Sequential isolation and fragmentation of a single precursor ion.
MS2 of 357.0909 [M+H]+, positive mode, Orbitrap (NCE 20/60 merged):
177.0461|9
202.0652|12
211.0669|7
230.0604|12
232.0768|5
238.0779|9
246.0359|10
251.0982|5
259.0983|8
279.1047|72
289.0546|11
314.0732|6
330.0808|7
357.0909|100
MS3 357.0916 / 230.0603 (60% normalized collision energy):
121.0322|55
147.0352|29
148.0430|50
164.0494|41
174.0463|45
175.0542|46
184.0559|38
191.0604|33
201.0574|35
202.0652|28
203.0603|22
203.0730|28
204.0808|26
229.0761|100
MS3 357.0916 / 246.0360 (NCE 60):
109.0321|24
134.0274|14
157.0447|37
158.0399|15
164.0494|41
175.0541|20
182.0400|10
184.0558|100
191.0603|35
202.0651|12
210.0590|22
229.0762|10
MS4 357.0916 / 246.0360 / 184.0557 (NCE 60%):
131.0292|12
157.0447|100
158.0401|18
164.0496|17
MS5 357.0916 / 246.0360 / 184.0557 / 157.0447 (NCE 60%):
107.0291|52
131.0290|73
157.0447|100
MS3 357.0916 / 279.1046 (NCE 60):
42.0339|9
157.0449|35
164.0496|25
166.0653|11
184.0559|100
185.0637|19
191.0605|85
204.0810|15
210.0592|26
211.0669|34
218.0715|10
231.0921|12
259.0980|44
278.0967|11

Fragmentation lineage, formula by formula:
C18H15ClFN4O+, minus C2H3ClO gives C16H12FN4+
Q: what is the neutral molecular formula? C18H14ClFN4O. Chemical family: Organoheterocyclic compounds > Benzodiazepines > 1,4-benzodiazepines. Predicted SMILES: COc1cc2c(cc1F)C(c1ccccc1Cl)=NC1=C(C)NNC1=N2.
